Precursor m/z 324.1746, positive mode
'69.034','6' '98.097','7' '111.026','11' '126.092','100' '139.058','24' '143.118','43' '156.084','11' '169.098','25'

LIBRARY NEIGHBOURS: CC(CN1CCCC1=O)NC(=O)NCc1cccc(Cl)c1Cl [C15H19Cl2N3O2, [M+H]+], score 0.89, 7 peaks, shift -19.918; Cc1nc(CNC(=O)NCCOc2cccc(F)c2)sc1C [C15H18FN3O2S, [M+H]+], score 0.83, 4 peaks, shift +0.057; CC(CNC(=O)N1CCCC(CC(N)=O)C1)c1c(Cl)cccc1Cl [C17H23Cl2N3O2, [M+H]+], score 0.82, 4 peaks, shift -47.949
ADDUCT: [M+H]+
CANDIDATE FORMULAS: C16H22F5N (+0.3 ppm), C14H19F2N7 (+1.0 ppm), C16H25N3O2S (+1.8 ppm), C21H22FNO (-3.8 ppm), C11H26ClN7S (+4.4 ppm); 27 CHNOPSFCl formulas within 10 ppm
FORMULA: C16H25N3O2S
PRECURSOR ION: C16H26N3O2S+
FRAGMENTS: 169.098 C8H13N2O2+; 143.118 C7H15N2O+; 126.092 C7H12NO+
GROUPS: lactam; urea; thiophene
SMILES: Cc1ccc(CC(C)NC(=O)NC(C)CN2CCCC2=O)s1
INSTRUMENT: Bruker timsTOF Pro 2
COLLISION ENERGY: stepped 20/40/60 eV
CCS: 174.3
